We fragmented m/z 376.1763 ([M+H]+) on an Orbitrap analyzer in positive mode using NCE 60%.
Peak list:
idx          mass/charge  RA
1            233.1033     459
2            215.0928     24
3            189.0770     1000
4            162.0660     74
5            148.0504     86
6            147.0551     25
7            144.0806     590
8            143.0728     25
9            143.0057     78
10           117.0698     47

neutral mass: 375.1695
precursor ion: C21H22N5O2+
fragments: 233.1033 C11H13N4O2+, 189.0770 C9H9N4O+, 162.0660 C8H8N3O+, 148.0504 C7H6N3O+, 144.0806 C10H10N+
formula: C21H21N5O2
rdbe: 14
groups: benzene ring; pyridine; indole; morpholine; pyrimidine
smiles: O=c1c2cnc(N3CCOCC3)nc2ccn1CCc1c[nH]c2ccccc12
